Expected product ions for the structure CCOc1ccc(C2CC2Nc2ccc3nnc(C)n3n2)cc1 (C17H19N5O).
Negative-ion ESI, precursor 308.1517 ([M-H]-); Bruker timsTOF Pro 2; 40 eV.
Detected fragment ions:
# medium
106.041	278.105	183.056	108.057	237.077	105.046
# strong
133.052	144.046
Ion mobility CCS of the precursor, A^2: 180.9
